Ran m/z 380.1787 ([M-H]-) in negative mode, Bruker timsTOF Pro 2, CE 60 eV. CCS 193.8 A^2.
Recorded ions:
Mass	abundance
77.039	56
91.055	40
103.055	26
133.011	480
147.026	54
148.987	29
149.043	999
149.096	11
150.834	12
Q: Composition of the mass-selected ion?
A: C22H26N3OS-
Q: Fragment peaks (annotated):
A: 149.043 C9H9S-, 147.026 C9H7S-, 133.011 C8H5S-, 91.055 C7H7-, 77.039 C6H5-
Q: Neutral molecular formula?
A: C22H27N3OS
Q: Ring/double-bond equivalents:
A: 11
Q: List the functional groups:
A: amide; aniline nitrogen; thioether; benzene ring; pyridine; piperidine
Q: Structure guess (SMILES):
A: O=C(NCCC1CCN(c2ccncc2)CC1)C1CCSc2ccccc21
